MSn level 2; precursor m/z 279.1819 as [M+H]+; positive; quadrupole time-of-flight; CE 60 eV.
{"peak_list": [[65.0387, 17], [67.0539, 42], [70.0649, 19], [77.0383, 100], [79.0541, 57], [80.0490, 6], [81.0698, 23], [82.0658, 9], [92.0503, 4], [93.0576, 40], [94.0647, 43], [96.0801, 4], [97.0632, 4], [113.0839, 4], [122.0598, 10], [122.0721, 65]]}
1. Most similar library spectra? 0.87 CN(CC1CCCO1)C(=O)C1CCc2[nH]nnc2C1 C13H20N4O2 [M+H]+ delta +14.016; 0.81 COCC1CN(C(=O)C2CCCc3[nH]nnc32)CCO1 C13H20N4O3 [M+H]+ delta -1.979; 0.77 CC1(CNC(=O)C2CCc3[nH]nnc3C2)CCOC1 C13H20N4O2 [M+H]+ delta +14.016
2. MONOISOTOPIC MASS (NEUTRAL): 278.1743
3. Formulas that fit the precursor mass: C14H22N4O2 (+1.2 ppm), C11H23FN4O3 (-2.9 ppm), C9H23ClN8 (+4.3 ppm), C13H26O6 (+6.1 ppm); 7 CHNOPSFCl formulas within 10 ppm
4. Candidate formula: C14H22N4O2
5. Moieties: amide
6. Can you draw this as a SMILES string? CN(CC1CCCCO1)C(=O)C1CCc2[nH]nnc2C1
